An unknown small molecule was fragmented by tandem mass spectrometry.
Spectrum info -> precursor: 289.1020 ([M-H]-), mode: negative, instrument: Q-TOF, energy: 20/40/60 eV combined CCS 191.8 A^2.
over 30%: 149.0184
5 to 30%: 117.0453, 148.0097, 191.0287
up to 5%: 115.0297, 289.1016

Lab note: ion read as [M-H]-, so M = 289.1020 + 1.0073 = 290.1093 Da.
At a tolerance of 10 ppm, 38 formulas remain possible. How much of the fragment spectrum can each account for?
C8H18N8S2 -1.1 ppm, 98%
C15H18N2O2S +1.3 ppm, 100%
C8H15FN8OS +6.6 ppm, 100%
Candidate C15H18N2O2S preferred (+1.3 ppm, RDBE 8); candidates such as C8H15FN8OS achieve the same coverage only with more heteroatom kinds.
Given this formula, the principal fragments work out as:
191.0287 C9H7N2OS-, loss of C6H10O
149.0184 C7H5N2S-, loss of C8H12O2
148.0097 C7H4N2S-, loss of C8H13O2
Annotation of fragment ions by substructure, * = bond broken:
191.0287 *CC(=O)Nc1ccc2sncc2c1
149.0184 *Nc1ccc2sncc2c1
148.0097 *Nc1ccc2sncc2c1
Structure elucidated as O=C(CC1(O)CCCCC1)Nc1ccc2sncc2c1; its formula is C15H18N2O2S.
